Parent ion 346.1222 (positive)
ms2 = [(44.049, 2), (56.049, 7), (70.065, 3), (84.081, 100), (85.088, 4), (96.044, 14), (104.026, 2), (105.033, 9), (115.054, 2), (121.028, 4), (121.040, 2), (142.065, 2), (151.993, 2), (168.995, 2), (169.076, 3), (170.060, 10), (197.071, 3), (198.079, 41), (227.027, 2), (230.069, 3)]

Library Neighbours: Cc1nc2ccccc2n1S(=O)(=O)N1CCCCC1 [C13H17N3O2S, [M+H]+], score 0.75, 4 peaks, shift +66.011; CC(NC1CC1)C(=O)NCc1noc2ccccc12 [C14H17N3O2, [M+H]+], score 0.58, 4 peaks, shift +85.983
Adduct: [M+H]+
Formula: C17H19N3O3S
Precursor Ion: C17H20N3O3S+
Fragments: 198.079 C12H10N2O+, 105.033 C7H5O+, 85.088 C5H11N+, 84.081 C5H10N+, 56.049 C3H6N+
Diagnostic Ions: 105.033 = benzoyl, 84.081 = tetrahydropyridinium (piperidine type)
Smiles: O=C(Nc1cccnc1)c1cccc(S(=O)(=O)N2CCCCC2)c1
Instrument: Orbitrap ID-X
Collision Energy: NCE 60%
